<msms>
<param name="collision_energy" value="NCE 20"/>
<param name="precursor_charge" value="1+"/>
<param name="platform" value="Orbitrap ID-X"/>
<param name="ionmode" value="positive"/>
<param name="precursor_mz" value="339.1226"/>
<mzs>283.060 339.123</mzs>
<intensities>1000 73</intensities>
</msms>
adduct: [M+H]+
formula: C20H18O5
fragments: 283.060 C16H11O5+
neutral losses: C4H8 (butene) to 283.060
class: Phenylpropanoids and polyketides > Isoflavonoids
groups: phenol, benzene ring, prenyl
smiles: c1(O)ccc(-c2coc3cc(O)c(CC=C(C)C)c(O)c3c2=O)cc1
name: Wighteone
main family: Fabaceae
